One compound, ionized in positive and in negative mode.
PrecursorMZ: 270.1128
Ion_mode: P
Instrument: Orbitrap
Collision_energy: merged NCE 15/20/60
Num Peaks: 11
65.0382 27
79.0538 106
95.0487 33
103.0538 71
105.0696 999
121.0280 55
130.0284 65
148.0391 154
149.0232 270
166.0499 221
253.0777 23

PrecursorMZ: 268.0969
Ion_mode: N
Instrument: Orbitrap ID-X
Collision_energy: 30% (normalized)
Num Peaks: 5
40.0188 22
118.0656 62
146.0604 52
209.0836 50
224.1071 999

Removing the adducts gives 269.1055 from 270.1128 as [M+H]+, 269.1042 from 268.0969 as [M-H]-.
Q: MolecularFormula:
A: C16H15NO3
Q: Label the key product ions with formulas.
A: from the [M+H]+ precursor, 166.0499 C8H8NO3+; 149.0232 C8H5O3+; 148.0391 C8H6NO2+; 105.0696 C8H9+; 79.0538 C6H7+
Q: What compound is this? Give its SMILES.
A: CC(NC(=O)c1ccccc1C(=O)O)c1ccccc1
